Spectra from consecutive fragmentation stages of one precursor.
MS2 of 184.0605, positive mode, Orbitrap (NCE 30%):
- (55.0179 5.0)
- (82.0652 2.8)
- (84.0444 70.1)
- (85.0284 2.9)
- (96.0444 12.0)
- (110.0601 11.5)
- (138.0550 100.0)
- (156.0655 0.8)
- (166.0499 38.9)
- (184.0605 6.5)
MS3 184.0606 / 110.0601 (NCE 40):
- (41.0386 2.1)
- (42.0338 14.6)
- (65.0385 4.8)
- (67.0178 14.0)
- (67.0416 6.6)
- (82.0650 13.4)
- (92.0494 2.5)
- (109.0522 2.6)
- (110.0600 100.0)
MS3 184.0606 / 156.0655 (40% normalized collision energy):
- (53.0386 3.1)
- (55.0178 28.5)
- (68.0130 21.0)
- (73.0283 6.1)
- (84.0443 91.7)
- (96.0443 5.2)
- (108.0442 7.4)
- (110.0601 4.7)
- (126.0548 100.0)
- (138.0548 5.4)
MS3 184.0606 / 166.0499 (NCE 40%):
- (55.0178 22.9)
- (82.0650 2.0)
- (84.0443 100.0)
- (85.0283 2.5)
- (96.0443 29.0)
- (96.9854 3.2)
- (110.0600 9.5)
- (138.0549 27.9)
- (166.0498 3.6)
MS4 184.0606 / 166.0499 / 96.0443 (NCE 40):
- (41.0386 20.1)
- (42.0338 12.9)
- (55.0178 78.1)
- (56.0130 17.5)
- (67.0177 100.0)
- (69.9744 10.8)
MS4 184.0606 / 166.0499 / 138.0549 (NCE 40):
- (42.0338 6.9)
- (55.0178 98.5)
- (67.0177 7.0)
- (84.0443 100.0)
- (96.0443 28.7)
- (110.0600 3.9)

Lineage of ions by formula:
C8H10NO4+, minus C2H2O3 gives C6H8NO+
C8H10NO4+, minus CO gives C7H10NO3+
C8H10NO4+, minus H2O gives C8H8NO3+, minus C3H2O2 gives C5H6NO+
C8H10NO4+, minus H2O gives C8H8NO3+, minus CO gives C7H8NO2+
adduct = [M+H]+
formula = C8H9NO4
smiles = Cc1cc(O)cc(=O)n1CC(=O)O
